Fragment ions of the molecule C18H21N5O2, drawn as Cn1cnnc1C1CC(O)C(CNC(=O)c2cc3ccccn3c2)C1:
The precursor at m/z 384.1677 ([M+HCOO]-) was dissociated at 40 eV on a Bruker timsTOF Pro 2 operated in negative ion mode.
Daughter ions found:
110.073 59 C5H8N3-
116.050 57 C8H6N-
148.087 127 C8H10N3-
159.056 975 C9H7N2O-
166.098 31 C8H12N3O-
320.153 236 C18H18N5O-
338.163 999 C18H20N5O2-
